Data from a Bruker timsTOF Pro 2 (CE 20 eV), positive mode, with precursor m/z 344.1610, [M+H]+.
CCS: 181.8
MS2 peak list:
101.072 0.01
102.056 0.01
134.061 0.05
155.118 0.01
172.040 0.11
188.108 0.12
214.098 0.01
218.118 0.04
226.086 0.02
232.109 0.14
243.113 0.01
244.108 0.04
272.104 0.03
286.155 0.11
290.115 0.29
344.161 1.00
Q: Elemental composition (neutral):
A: C18H21N3O4
Q: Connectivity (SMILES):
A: c1ccc2nc(CC3C(=O)NCCN3C(=O)COCC3CC3)oc2c1
Q: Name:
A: 3-[(1,3-benzoxazol-2-yl)methyl]-4-[2-(cyclopropylmethoxy)acetyl]piperazin-2-one
